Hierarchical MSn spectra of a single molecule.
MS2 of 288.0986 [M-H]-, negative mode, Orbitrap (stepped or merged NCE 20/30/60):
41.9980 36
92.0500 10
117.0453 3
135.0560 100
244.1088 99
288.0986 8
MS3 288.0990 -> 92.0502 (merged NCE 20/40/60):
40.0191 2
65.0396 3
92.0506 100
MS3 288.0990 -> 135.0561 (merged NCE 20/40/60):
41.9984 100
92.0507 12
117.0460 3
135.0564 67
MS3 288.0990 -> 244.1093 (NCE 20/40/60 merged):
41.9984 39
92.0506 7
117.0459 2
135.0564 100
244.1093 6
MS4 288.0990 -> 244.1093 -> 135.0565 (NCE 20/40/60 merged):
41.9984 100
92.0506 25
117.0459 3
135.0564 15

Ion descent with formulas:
C14H14N3O4- -(C8H8N2O4)-> C6H6N-
C14H14N3O4- -(C7H7NO3)-> C7H7N2O-
C14H14N3O4- -(CO2)-> C13H14N3O2- -(C6H7NO)-> C7H7N2O-
Question: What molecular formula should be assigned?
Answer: C14H15N3O4
Question: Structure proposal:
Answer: c1(C(=O)O)ccc(C(=O)NCc2c(C)noc2C)nc1C
